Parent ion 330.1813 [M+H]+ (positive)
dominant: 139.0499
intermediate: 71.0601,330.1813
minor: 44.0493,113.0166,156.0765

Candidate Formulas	C9H25FN7O3P (-0.1 ppm), C18H23N3O3 (+0.2 ppm), C13H23F4N3O2 (+4.2 ppm), C11H20FN9O2 (+4.9 ppm); 18 CHNOPSFCl formulas within 5 ppm
Formula	C18H23N3O3
Rdbe	9
Smiles	COc1nn(C)cc1C(=O)NCC1(c2ccccc2)CCOCC1
Instrument	Orbitrap ID-X
Collision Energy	NCE 20/30/60 merged
